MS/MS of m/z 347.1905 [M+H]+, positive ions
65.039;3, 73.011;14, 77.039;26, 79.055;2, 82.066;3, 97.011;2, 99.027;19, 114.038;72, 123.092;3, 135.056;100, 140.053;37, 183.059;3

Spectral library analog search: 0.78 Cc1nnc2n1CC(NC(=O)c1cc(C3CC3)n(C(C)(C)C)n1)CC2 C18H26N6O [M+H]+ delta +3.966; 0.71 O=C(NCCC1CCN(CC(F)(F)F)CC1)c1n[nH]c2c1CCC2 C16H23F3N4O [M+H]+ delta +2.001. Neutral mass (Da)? 346.1827. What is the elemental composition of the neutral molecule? C18H26N4OS. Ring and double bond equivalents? 8. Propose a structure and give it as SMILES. Cc1nc(C)c(C(C)NC(=O)c2cc(C3CC3)nn2C(C)(C)C)s1. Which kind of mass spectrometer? Bruker timsTOF Pro 2. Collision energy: 60 eV. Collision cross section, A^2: 195.0.
